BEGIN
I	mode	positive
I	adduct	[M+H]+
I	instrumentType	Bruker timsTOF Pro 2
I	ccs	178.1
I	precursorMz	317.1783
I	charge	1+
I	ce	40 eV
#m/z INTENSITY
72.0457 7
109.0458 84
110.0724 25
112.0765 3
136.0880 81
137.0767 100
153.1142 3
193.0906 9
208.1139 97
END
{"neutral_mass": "316.1699", "formula": "C17H21FN4O", "smiles": "Cc1ccc(NCCNC(=O)C(C)(C)c2ccccc2F)nn1"}
